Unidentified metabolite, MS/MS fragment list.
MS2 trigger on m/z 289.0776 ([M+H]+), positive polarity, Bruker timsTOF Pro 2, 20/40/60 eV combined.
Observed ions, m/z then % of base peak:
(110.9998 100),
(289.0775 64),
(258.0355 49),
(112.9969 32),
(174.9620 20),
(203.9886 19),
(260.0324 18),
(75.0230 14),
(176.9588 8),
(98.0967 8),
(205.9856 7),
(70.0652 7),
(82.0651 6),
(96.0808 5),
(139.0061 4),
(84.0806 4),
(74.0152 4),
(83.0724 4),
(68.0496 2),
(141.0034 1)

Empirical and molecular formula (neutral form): C12H17ClN2O2S. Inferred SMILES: CNCC1CCCN1S(=O)(=O)c1cccc(Cl)c1.
